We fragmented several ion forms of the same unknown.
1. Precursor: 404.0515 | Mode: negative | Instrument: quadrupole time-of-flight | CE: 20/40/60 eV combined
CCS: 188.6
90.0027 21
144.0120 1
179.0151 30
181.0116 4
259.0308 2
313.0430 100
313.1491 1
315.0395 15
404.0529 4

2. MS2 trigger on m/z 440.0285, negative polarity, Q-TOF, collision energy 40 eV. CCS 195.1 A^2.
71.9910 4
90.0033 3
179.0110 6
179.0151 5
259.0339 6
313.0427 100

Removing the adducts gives 405.0588 from 404.0515 as [M-H]-, 405.0591 from 440.0285 as [M+Cl]-.
1. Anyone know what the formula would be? C15H20ClN3O4S2
2. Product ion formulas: from the [M-H]- precursor, 313.0430 C13H14ClN2O3S-; 90.0027 C2H4NOS-
3. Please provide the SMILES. NC(=O)CSCCC(=O)Nc1ccc(Cl)c(S(=O)(=O)N2CCCC2)c1
